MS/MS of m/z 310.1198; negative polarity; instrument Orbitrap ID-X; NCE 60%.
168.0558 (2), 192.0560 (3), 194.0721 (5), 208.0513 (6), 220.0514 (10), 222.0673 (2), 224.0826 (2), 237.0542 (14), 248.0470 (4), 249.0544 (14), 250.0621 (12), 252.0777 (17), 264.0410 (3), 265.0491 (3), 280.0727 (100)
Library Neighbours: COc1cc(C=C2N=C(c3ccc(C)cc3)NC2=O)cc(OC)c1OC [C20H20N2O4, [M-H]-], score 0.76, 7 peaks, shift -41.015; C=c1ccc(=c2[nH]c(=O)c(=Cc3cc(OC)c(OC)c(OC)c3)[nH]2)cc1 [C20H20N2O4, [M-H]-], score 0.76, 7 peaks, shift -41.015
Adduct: [M-H]-
Candidate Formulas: C17H17N3O3 (+0.3 ppm), C9H21N5O5S (+2.4 ppm), C11H23Cl2N5O (-2.9 ppm), C12H18ClN7O (+3.0 ppm); 18 CHNOPSFCl formulas within 5 ppm
Formula: C17H17N3O3
Fragments: 280.0727 C15H10N3O3-, 252.0777 C14H10N3O2-, 250.0621 C14H8N3O2-
Rdbe: 11
Name: 3,4,5-trimethoxy-N-[(4E)-quinazolin-4(1H)-ylidene]aniline
Smiles: COc1cc(Nc2ncnc3ccccc23)cc(OC)c1OC
